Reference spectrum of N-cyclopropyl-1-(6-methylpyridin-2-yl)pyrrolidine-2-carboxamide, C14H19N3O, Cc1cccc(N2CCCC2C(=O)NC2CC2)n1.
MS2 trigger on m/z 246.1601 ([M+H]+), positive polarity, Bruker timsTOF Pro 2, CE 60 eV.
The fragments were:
92.0503: 100 [C6H6N+] / 161.1079: 58 [C10H13N2+] / 146.0836: 31 [C9H10N2+] / 145.0765: 27 [C9H9N2+] / 159.0923: 17 [C10H11N2+] / 133.0770: 11 [C8H9N2+] / 131.0610: 6 [C8H7N2+] / 144.0810: 6 [C10H10N+] / 120.0815: 5 [C8H10N+] / 132.0815: 5 [C9H10N+]
117.0572: 4 [C8H7N+] / 109.0765: 3 [C6H9N2+] / 134.0969: 3 [C9H12N+] / 118.0649: 3 [C8H8N+] / 115.0547: 2
